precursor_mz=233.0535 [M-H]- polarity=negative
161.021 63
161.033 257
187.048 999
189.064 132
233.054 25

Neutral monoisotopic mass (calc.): 234.0616. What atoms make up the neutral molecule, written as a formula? C9H9F3N2O2. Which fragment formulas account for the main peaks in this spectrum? 189.064 C8H8F3N2-; 187.048 C8H6F3N2-; 161.033 C6H4F3N2-. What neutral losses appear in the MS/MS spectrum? CO2 (carbon dioxide) to 189.064; CH2O2 (formic acid (or H2O + CO)) to 187.048. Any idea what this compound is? 2-(trifluoromethyl)-5H,6H,7H,8H-imidazo[1,2-a]pyridine-8-carboxylic acid. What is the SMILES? O=C(O)C1CCCn2cc(C(F)(F)F)nc21. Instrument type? Orbitrap ID-X. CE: NCE 15%.
